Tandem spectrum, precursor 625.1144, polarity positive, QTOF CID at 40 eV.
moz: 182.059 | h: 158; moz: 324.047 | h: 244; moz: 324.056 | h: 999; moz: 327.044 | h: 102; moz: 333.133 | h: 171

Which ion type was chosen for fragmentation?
[2M+Na]+
Calc. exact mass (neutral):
301.0633
Formula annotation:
C13H11N5O2S
